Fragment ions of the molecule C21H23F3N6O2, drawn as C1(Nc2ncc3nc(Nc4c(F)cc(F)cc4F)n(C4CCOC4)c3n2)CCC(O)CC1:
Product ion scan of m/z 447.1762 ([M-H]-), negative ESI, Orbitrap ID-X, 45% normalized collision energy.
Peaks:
Ion m/z,height [%]
67.0300,9
121.0770,15
139.0876,100
217.0326,54
287.0739,21
302.0847,40
357.1263,57
427.1681,15
